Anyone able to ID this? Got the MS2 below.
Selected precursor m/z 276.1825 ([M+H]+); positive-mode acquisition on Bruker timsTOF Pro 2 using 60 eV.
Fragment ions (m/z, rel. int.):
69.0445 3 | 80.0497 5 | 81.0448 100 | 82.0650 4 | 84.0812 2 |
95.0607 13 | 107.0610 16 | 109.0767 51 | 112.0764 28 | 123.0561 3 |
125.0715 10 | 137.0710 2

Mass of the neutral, [M+H]+ basis: 276.1825 - 1.0073 = 275.1752 Da
Accurate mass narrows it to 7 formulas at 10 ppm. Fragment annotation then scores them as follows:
C11H22FN5O2 -1.9 ppm, 99%
C14H21N5O +2.2 ppm, 100%
C12H26N3O2P -3.8 ppm, 91%
C13H26ClN3O -4.4 ppm, 15%
Assigned: C14H21N5O; ppm error +2.2; rings + double bonds 7.
Assigned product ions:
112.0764 C6H10NO+, loss of C8H12N4
109.0767 C6H9N2+, loss of C8H13N3O
107.0610 C6H7N2+, loss of C8H15N3O
95.0607 C5H7N2+, loss of C9H15N3O
81.0448 C4H5N2+, loss of C10H17N3O
Annotation: CCn1ccnc1CN1CCOC(Cn2cccn2)C1, C14H21N5O
